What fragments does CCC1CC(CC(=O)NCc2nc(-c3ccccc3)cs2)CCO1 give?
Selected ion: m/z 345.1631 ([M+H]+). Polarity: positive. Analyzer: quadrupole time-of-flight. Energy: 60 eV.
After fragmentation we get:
# high (30-100%)
134.019
# mid (5-30%)
67.054 [C5H7+], 95.086 [C7H11+], 174.038 [C10H8NS+]
# low (0-5%)
77.039 [C6H5+], 79.054 [C6H7+], 81.070 [C6H9+], 91.054 [C7H7+], 93.070 [C7H9+], 105.070 [C8H9+], 147.027
